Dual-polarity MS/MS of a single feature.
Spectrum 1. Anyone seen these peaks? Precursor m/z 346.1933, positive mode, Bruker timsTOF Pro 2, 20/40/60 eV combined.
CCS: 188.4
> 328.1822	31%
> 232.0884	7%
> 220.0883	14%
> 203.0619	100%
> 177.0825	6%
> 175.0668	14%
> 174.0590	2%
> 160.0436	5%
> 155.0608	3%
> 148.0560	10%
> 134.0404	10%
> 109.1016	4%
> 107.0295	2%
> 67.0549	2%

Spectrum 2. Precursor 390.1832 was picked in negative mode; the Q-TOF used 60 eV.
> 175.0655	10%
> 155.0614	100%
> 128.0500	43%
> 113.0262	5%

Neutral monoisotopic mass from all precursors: 345.1860 from 346.1933 as [M+H]+; 345.1850 from 390.1832 as [M+HCOO]-.
1. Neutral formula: C19H24FN3O2
2. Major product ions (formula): from the [M+HCOO]- precursor, 155.0614 C10H7N2-
3. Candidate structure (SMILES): Cn1cc(-c2ccc(F)c(C(=O)NCCC3CCCCC3O)c2)cn1
4. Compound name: rac-2-fluoro-N-{2-[(1R,2R)-2-hydroxycyclohexyl]ethyl}-5-(1-methyl-1H-pyrazol-4-yl)benzamide
